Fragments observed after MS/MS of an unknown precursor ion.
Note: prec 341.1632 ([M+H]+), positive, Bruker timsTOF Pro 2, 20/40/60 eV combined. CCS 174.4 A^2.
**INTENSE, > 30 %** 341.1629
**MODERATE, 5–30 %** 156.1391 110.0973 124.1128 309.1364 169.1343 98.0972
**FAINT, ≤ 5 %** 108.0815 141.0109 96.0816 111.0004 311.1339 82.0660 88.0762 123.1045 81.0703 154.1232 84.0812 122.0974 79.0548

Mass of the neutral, [M+H]+ basis: 341.1632 - 1.0073 = 340.1559 Da
Accurate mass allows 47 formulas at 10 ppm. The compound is C17H25ClN2O3 (+1.6 ppm, 6 rings plus double bonds).
Explaining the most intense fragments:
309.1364 C16H22ClN2O2+, loss of methanol (CH4O)
169.1343 C9H17N2O+, loss of C8H9ClO2
156.1391 C9H18NO+, loss of C8H8ClNO2
141.0109 C7H6ClO+, loss of C10H20N2O2
124.1128 C8H14N+, loss of C9H12ClNO3
110.0973 C7H12N+, loss of C10H14ClNO3
108.0815 C7H10N+, loss of C10H16ClNO3
98.0972 C6H12N+, loss of C11H14ClNO3
96.0816 C6H10N+, loss of C11H16ClNO3
Result: 2-(3-chlorophenoxy)-N-{[1-(2-methoxyethyl)piperidin-4-yl]methyl}acetamide | C17H25ClN2O3 | COCCN1CCC(CNC(=O)COc2cccc(Cl)c2)CC1
Isomers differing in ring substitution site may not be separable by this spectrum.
